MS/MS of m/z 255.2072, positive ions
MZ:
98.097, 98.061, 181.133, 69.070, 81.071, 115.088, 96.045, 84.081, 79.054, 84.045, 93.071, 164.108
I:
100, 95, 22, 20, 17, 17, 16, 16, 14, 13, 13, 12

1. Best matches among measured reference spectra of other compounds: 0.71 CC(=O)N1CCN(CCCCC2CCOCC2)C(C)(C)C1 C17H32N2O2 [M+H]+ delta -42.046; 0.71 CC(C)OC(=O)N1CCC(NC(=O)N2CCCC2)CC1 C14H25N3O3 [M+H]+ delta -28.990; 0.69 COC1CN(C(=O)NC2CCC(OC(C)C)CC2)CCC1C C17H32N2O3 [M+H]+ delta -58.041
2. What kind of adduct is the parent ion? [M+H]+
3. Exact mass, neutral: 254.1994
4. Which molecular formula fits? C14H26N2O2
5. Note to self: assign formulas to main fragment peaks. 181.133 C10H17N2O+; 98.097 C6H12N+; 98.061 C5H8NO+; 81.071 C6H9+; 69.070 C5H9+
6. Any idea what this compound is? 1-tert-butyl-4-({[(1-hydroxycyclobutyl)methyl]amino}methyl)pyrrolidin-2-one
7. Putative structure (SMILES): C(NCC1CC(=O)N(C(C)(C)C)C1)C1(O)CCC1
8. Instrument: Bruker timsTOF Pro 2
9. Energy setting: 40 eV
10. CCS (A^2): 157.8
